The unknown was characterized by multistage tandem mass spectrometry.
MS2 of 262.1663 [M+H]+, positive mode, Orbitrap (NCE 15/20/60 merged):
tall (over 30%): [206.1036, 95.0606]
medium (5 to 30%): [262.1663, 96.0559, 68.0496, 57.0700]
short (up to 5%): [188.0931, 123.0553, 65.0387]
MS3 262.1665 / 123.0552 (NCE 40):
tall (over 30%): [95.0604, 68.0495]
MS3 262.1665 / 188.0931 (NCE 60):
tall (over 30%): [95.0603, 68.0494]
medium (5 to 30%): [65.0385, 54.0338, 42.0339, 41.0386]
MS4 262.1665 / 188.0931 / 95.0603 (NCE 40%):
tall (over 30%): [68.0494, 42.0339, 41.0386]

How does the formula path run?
C13H20N5O+, minus C7H13N3 gives C6H7N2O+
C13H20N5O+, minus C4H10O gives C9H10N5+, minus C4H3N3 gives C5H7N2+
Based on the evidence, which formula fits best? C13H19N5O. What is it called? N-(1-tert-butyl-1H-pyrazol-4-yl)-2-(4-methyl-1H-pyrazol-1-yl)acetamide. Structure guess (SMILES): Cc1cnn(CC(=O)Nc2cnn(C(C)(C)C)c2)c1.
